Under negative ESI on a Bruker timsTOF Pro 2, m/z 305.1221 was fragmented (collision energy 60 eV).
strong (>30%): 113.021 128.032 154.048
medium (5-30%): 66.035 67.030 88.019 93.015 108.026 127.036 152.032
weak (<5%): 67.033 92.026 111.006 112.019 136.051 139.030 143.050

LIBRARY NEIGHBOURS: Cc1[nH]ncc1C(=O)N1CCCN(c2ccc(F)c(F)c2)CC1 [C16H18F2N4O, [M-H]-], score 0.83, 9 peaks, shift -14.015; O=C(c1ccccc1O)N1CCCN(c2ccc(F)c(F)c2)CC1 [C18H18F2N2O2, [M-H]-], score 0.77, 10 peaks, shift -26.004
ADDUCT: [M-H]-
CANDIDATE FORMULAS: C15H16F2N4O (+0.5 ppm), C13H22O8 (-6.8 ppm), C8H21F2N4O4P (+8.3 ppm), C9H19ClN8O2 (-8.4 ppm), C15H21F3OS (+9.3 ppm); 37 CHNOPSFCl formulas within 10 ppm
FORMULA: C15H16F2N4O
FRAGMENTS: 154.048 C8H6F2N-; 128.032 C6H4F2N-; 113.021 C6H3F2-
GROUPS: amide, aniline nitrogen, benzene ring, pyrazole, aryl fluoride
NAME: 1-(3,4-difluorophenyl)-4-(1H-pyrazole-3-carbonyl)-1,4-diazepane
SMILES: O=C(c1cc[nH]n1)N1CCCN(c2ccc(F)c(F)c2)CC1
